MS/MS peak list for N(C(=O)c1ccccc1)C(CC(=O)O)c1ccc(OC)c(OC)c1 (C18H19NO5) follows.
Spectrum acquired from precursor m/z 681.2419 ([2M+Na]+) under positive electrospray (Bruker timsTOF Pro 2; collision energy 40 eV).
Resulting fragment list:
352.116: 100%; 144.041: 43%; 209.082: 11%; 165.067: 4%
CCS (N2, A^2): 266.1
